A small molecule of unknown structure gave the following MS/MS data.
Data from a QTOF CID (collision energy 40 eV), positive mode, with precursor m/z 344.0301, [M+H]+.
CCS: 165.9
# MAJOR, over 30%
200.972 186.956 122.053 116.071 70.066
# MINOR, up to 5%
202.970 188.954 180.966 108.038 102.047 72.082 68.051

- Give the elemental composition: C14H15BrFNO3
- Give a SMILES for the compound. O=C(O)C1CCCN1C(=O)CCc1ccc(Br)cc1F
